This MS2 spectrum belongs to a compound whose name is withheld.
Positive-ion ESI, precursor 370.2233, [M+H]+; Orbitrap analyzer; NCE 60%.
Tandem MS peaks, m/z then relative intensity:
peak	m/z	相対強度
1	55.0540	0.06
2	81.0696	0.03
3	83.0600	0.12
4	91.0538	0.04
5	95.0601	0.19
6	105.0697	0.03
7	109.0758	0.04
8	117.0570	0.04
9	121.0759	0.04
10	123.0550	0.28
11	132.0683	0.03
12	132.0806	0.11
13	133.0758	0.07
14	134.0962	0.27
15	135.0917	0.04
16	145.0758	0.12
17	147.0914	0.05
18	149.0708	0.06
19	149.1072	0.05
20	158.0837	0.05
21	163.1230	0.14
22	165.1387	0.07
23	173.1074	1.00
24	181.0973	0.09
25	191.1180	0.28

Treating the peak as [M+H]+ leaves a neutral of 370.2233 - 1.0073 = 369.2160 Da.
My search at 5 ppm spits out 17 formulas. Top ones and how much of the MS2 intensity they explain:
C15H28ClN9 +1.1 ppm, 87%
C20H27N5O2 -1.2 ppm, 100%
C11H29FN9O2P -1.5 ppm, 61%
C17H28FN5O3 -4.3 ppm, 100%
Result: C20H27N5O2 (-1.2 ppm, RDBE 10). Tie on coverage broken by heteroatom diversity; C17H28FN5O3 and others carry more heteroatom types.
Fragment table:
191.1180 C11H15N2O+, loss of C9H13N3O
173.1074 C11H13N2+, loss of C9H15N3O2
134.0962 C9H12N+, loss of C11H16N4O2
123.0550 C6H7N2O+, loss of C14H21N3O
95.0601 C5H7N2+, loss of C15H21N3O2
Identified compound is 3-cyclohexyl-1-methyl-N-[5-(morpholin-4-yl)pyridin-2-yl]-1H-pyrazole-4-carboxamide; C20H27N5O2; C1COCCN1c1ccc(NC(=O)c2cn(C)nc2C2CCCCC2)nc1
